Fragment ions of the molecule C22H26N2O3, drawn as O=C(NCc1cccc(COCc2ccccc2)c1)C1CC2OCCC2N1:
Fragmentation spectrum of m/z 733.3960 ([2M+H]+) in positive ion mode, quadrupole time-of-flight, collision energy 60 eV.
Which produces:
medium [5–30 %]: m/z 94.066,122.097,242.118,259.144
large [> 30 %]: m/z 105.070,110.060,112.076,202.124
